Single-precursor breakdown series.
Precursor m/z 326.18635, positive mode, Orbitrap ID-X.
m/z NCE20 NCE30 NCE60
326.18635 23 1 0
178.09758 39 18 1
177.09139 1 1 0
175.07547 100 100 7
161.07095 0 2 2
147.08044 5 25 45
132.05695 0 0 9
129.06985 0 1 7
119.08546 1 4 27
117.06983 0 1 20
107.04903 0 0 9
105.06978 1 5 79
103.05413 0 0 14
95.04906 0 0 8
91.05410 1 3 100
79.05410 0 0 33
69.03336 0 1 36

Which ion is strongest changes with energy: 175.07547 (C11H11O2+) at the low end, 91.05410 (C7H7+) at the high end.
Adduct	[M+H]+
Fragments	178.09758 C9H12N3O+; 175.07547 C11H11O2+; 147.08044 C10H11O+; 119.08546 C9H11+; 117.06983 C9H9+; 105.06978 C8H9+; 103.05413 C8H7+; 91.05410 C7H7+
Formula	C19H23N3O2
Smiles	O=C(c1cc(C2CC2)oc1C1CC1)N1CCCC(c2ccn[nH]2)C1
